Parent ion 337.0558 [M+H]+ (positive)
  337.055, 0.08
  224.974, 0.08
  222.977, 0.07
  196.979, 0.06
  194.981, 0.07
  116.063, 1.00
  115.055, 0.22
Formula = C15H17BrN2O2
Fragments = 222.977 C10H8BrO+; 116.063 C9H8+; 115.055 C9H7+
Smiles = NC(=O)C1CCN(C(=O)C2(c3cccc(Br)c3)CC2)C1
Instrument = Bruker timsTOF Pro 2
Collision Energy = 20/40/60 eV combined
Ccs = 168.8
